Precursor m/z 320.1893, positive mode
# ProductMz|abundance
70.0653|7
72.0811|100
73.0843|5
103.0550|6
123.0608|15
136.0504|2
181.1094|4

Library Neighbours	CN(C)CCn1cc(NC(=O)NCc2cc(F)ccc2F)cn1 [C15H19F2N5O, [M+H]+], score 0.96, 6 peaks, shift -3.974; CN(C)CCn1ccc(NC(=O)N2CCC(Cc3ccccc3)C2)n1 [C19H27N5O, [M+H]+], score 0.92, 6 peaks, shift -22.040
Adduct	[M+H]+
Candidate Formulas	C15H27ClFN3O (-2.0 ppm), C16H22FN5O (+3.7 ppm), C17H31Cl2N (-4.2 ppm), C11H25N7O2S (+9.3 ppm); 17 CHNOPSFCl formulas within 10 ppm
Formula	C16H22FN5O
Fragments	181.1094 C8H13N4O+; 123.0608 C8H8F+; 72.0811 C4H10N+; 70.0653 C4H8N+
Smiles	CN(C)CCn1ccc(NC(=O)NCCc2cccc(F)c2)n1
Instrument	Bruker timsTOF Pro 2
Collision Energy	40 eV
